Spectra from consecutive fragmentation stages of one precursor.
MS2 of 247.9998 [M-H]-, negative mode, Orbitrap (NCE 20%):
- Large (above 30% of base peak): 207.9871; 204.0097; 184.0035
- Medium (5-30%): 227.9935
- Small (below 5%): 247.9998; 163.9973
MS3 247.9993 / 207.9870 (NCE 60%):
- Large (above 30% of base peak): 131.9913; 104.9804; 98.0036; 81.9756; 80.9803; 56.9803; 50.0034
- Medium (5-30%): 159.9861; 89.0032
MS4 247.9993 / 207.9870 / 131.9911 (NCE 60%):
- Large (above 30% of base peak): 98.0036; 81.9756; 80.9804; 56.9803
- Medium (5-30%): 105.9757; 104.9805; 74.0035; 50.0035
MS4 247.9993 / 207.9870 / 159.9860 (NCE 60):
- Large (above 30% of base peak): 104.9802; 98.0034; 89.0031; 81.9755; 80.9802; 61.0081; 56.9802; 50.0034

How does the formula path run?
C9H5F3NO2S-, minus F2H2 gives C9H3FNO2S-, minus C2HFO2 gives C7H2NS-
C9H5F3NO2S-, minus F2H2 gives C9H3FNO2S-, minus CHFO gives C8H2NOS-
1. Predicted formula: C9H6F3NO2S
2. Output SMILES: c1c(C(=O)O)n(CC(F)(F)F)c2ccsc12
